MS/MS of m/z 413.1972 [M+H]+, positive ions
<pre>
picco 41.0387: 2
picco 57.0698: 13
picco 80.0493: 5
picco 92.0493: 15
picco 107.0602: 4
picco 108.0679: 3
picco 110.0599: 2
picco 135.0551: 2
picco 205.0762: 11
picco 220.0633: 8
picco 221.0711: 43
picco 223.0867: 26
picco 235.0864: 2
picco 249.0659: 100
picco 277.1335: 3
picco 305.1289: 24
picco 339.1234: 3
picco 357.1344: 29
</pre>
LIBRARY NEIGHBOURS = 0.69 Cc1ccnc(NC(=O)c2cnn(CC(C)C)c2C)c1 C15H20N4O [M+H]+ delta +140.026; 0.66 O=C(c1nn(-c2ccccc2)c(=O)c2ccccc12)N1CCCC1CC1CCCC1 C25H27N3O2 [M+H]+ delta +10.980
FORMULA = C25H24N4O2
FRAGMENTS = 357.1344 C21H17N4O2+, 305.1289 C19H17N2O2+, 249.0659 C15H9N2O2+, 223.0867 C14H11N2O+, 221.0711 C14H9N2O+
NEUTRAL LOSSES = C4H8 (butene) to 357.1344
NAME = 4-[4-(2-METHYLPROPYL)-3-OXO-3,4-DIHYDROQUINOXALIN-2-YL]-N-[(PYRIDIN-4-YL)METHYL]BENZAMIDE
SMILES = CC(C)Cn1c(=O)c(-c2ccc(C(=O)NCc3ccncc3)cc2)nc2ccccc21
INSTRUMENT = Orbitrap ID-X
COLLISION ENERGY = NCE 60%
